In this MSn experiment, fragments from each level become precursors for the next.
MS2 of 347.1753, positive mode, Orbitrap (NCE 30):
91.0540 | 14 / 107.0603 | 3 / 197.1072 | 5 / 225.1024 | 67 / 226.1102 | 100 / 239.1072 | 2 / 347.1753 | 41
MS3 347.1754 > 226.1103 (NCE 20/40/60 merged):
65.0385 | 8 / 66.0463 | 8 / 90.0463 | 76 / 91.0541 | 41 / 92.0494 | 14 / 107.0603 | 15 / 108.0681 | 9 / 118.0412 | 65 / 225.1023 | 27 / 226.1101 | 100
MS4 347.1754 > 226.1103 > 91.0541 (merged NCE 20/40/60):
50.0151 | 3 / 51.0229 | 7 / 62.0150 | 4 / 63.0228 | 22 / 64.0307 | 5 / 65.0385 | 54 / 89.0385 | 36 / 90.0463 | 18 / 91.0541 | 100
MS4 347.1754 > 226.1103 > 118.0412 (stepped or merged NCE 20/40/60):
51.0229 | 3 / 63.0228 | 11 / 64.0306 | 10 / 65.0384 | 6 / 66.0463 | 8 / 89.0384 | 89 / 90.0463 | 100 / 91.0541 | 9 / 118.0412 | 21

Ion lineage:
C22H23N2O2+ -(C8H9O)-> C14H14N2O+ -(C7H7N2O)-> C7H7+
C22H23N2O2+ -(C8H9O)-> C14H14N2O+ -(C6H8N2)-> C8H6O+
ADDUCT: [M+H]+
FORMULA: C22H22N2O2
SMILES: Cc1ccc(OCc2ccc(C(=O)NCc3cccnc3)cc2)cc1C
